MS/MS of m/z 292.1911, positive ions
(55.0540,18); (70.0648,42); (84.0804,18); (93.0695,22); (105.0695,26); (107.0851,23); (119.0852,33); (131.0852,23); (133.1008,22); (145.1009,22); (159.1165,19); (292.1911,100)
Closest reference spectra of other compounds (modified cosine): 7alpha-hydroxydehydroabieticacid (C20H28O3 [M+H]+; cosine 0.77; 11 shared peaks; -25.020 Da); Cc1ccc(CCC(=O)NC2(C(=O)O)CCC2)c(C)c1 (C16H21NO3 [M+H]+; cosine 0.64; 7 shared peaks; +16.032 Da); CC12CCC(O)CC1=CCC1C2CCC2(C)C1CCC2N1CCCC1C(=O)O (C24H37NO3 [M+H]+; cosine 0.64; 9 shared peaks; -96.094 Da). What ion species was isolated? [M+H]+. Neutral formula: C17H25NO3. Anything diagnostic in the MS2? 70.0648 = pyrrolinium (proline/pyrrolidine immonium). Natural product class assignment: Alkaloids / Ornithine alkaloids / Stemona alkaloids. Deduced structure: CCC1C2CCCCN3C(=O)CC(C4C(C)C(=O)OC14)C23. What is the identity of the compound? 2-Oxostenine. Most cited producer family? Stemonaceae. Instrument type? Orbitrap ID-X. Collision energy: 60% (normalized).
